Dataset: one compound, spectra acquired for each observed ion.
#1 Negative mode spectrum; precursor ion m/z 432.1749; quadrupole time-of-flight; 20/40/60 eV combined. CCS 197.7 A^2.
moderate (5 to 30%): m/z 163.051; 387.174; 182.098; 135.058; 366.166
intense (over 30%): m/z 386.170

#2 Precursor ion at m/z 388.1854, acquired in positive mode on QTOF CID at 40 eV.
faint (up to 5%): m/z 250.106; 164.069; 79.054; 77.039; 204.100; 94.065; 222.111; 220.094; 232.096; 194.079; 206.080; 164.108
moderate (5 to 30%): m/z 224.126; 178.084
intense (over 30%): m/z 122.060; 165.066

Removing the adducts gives 387.1767 from 432.1749 as [M+HCOO]-; 387.1781 from 388.1854 as [M+H]+.
FORMULA: C18H24F3N3O3
FRAGMENTS: from the [M+H]+ precursor, 250.106 C11H15F3NO2+; 224.126 C10H17F3NO+; 178.084 C8H11F3N+; 165.066 C8H9N2O2+; 122.060 C7H8NO+
SMILES: C1COCCC12CN(C(=O)NCc1cccc(OC)n1)CCC2C(F)(F)F
